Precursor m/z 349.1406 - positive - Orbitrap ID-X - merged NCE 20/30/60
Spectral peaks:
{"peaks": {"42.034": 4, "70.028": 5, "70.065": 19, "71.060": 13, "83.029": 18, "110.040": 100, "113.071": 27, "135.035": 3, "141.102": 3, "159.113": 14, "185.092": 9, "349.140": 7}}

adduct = [M+H]+
formula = C15H17FN6O3
groups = amide, carbamate, benzene ring, piperazine, aryl fluoride
smiles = CCOC(=O)N1CCN(C(=O)c2nnn(-c3ccc(F)cc3)n2)CC1
